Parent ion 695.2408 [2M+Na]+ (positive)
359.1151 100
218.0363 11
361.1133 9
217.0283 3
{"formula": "C15H20N4O3S", "fragments": "359.1151 C15H20N4NaO3S+, 218.0363 C8H9N3NaOS+", "smiles": "CCn1c(SC(C)C(=O)N2CCOCC2)nnc1-c1ccco1", "name": "2-{[4-ethyl-5-(furan-2-yl)-4H-1,2,4-triazol-3-yl]sulfanyl}-1-(morpholin-4-yl)propan-1-one", "instrument": "Bruker timsTOF Pro 2", "collision_energy": "20/40/60 eV combined", "ccs": "254.2"}
